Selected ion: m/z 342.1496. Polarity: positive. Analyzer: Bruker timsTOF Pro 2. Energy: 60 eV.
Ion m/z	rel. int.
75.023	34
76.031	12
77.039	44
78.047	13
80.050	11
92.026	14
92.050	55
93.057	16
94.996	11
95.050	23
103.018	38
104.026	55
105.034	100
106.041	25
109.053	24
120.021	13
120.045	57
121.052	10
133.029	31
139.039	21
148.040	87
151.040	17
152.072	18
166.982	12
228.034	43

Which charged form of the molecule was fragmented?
[M+H]+
Mass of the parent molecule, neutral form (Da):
341.1409
Precursor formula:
C15H24N3O4S+
Label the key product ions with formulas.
148.040 C8H6NO2+, 120.045 C7H6NO+, 105.034 C7H5O+, 92.050 C6H6N+, 77.039 C6H5+
Determine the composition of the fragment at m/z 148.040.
C8H6NO2+
Single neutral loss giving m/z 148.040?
C7H18N2O2S
What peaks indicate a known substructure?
105.034 = benzoyl, 77.039 = phenyl
MolecularFormula:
C15H23N3O4S
RDB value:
6
Does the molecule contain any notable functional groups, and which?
amide; methoxy; tertiary amine; sulfonamide; benzene ring; piperazine
2D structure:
CNS(=O)(=O)c1cc(C(=O)N2CCN(C)CC2C)ccc1OC
